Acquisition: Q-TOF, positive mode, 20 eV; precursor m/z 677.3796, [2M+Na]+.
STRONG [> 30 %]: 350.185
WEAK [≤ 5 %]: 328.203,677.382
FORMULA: C19H25N3O2
FRAGMENTS: 350.185 C19H25N3NaO2+
RDBE: 9
